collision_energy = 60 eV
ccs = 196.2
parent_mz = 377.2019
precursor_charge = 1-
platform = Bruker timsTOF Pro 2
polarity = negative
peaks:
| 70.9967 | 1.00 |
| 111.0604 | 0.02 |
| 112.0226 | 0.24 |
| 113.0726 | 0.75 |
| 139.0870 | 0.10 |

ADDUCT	[M-H]-
NEUTRAL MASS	378.2089
CANDIDATE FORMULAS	C20H36Cl2O2 (-0.2 ppm), C19H30N4O2S (+0.6 ppm), C14H25F3N8O (-3.1 ppm), C15H26N10S (+7.7 ppm), C23H32ClFO (-9.0 ppm); 51 CHNOPSFCl formulas within 10 ppm
FORMULA	C19H30N4O2S
FRAGMENTS	139.0870 C7H11N2O-; 113.0726 C5H9N2O-; 112.0226 C5H6NS-
SMILES	Cc1nc(C)c(C(C)NC(=O)C2CCCN2C(=O)NC2CCCCC2)s1
